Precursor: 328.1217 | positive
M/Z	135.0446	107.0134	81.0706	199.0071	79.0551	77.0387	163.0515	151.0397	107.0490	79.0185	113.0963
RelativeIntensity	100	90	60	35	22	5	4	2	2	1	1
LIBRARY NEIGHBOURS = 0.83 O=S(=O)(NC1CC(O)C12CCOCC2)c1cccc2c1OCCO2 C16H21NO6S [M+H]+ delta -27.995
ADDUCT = [M+H]+
FORMULA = C15H21NO5S
FRAGMENTS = 135.0446 C8H7O2+, 107.0134 C6H3O2+, 81.0706 C6H9+
DIAGNOSTIC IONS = 77.0387 = phenyl
SMILES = COC1CCC(NS(=O)(=O)c2cccc3c2OCCO3)CC1
INSTRUMENT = Bruker timsTOF Pro 2
COLLISION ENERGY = 40 eV
CCS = 166.8
